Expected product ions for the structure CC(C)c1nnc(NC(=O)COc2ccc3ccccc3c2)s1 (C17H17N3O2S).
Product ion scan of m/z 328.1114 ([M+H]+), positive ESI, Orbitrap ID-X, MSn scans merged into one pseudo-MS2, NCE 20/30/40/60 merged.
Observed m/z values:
328.1115 | 999 C17H18N3O2S+
144.0588 | 721 C5H10N3S+
143.0510 | 473 C5H9N3S+
156.0588 | 448 C6H10N3S+
75.0010 | 439
43.0291 | 314
127.0322 | 256 C5H7N2S+
185.0611 | 253
129.0697 | 139 C10H9+
84.9854 | 137 C2HN2S+
59.9902 | 129
47.9903 | 111
184.0538 | 103 C7H10N3OS+
128.0619 | 95 C10H8+
97.0758 | 92
87.0262 | 85
